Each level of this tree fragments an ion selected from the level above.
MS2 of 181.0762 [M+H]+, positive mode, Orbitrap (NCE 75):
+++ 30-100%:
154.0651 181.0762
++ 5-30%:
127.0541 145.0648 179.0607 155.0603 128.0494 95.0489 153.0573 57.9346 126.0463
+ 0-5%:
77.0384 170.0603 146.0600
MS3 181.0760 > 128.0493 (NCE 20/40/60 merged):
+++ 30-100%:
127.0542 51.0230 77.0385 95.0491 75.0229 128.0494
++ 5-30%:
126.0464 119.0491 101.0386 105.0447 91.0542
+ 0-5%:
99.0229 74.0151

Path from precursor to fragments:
C12H9N2+ -(C3H3N)-> C9H6N+
Formula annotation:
C12H8N2
Name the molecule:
1,10-phenanthroline
Canonical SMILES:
c1cnc2c(c1)ccc1cccnc12
